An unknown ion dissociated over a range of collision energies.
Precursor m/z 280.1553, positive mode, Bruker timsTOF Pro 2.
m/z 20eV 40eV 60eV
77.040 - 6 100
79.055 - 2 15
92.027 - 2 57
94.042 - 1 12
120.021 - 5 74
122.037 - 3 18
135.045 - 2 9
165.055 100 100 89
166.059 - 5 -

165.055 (C9H9O3+) dominates at low energy and 77.040 (C6H5+) at high energy.
- Which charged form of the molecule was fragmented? [M+H]+
- Give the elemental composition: C15H21NO4
- Annotation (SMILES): COc1cc(CN2CC(C)OC(C)C2)cc2c1OCO2
